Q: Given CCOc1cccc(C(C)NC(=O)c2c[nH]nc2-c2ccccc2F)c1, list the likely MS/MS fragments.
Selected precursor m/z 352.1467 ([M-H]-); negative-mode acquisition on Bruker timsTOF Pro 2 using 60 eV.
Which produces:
161.0525;100 168.0331;67 141.0460;42
140.0274;38 112.0326;38 139.0315;31
132.0390;25 183.0448;25
CCS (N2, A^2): 186.7
